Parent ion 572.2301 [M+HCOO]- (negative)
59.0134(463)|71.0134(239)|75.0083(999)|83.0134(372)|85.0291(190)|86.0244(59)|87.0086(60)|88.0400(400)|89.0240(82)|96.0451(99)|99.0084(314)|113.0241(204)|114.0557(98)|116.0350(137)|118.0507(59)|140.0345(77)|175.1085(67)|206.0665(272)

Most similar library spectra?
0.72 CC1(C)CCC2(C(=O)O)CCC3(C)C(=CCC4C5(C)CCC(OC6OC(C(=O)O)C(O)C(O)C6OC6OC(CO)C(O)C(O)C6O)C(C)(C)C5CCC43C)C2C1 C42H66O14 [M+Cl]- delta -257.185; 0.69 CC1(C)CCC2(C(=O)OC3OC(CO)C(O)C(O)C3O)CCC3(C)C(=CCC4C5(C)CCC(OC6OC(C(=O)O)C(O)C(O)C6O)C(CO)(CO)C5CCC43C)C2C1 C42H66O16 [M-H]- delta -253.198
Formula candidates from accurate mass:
C16H37Cl2F2N9O4 (+1.0 ppm), C20H37N3O13 (-1.4 ppm), C22H31F6N5O3 (-2.3 ppm), C24H38ClN5O4S (-2.7 ppm), C18H36F3N3O11 (+3.2 ppm); 150 CHNOPSFCl formulas within 5 ppm
Which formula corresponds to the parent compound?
C20H37N3O13
What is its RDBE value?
4
Identify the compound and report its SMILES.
CNC1CC(N)C(O)C(OC2OC(CO)C(O)C3OC4(OC(C(N)CO)C(O)C(O)C4O)OC23)C1O
Known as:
hygromycin b
Typical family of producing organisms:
Streptomycetaceae
MS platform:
Orbitrap ID-X
Which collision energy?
NCE 60
